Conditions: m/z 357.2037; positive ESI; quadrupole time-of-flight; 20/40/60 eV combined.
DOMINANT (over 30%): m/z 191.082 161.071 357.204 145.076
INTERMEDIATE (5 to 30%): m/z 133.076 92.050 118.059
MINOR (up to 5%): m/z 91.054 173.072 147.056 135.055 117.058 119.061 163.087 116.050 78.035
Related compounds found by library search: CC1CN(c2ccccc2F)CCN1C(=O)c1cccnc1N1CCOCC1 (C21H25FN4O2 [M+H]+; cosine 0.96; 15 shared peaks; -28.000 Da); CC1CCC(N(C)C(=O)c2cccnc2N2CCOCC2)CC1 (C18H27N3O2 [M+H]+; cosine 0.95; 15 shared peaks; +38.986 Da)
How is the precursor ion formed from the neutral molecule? [M+H]+
Based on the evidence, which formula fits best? C18H24N6O2
For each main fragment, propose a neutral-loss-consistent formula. 191.082 C10H11N2O2+, 173.072 C10H9N2O+, 161.071 C9H9N2O+, 145.076 C9H9N2+, 133.076 C8H9N2+
What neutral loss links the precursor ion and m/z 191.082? C8H14N4
Elucidated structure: Cc1cc(N2CCN(C(=O)c3cccnc3N3CCOCC3)CC2)n[nH]1
